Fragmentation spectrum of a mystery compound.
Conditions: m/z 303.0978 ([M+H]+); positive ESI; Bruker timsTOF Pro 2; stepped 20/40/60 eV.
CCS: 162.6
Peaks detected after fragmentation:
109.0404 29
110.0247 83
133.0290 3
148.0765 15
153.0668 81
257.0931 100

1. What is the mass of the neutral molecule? 302.0903
2. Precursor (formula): C15H15N2O5+
3. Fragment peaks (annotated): 257.0931 C14H13N2O3+; 153.0668 C7H9N2O2+; 110.0247 C5H4NO2+
4. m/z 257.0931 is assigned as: C14H13N2O3+
5. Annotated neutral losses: CH2O2 (formic acid (or H2O + CO)) to 257.0931
6. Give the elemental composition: C15H14N2O5
7. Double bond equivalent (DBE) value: 10
8. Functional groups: carboxylic acid; amide; benzene ring
9. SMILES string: Cc1ocnc1C(=O)N1CCOc2ccccc2C1C(=O)O
